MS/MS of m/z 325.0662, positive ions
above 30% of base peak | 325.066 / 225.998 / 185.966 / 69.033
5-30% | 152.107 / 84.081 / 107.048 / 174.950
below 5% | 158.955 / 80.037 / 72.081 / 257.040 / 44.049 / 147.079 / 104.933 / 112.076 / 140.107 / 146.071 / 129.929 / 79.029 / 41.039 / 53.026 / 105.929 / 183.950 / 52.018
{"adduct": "[M+H]+", "formula": "C13H17BrN4O", "groups": "amide; pyrimidine; aryl bromide", "smiles": "n1cc(Br)cnc1N1CC(CN(C)C(=O)C2CC2)C1", "instrument": "Orbitrap ID-X, MSn scans merged into one pseudo-MS2", "collision_energy": "stepped or merged NCE 20/40/45/60"}
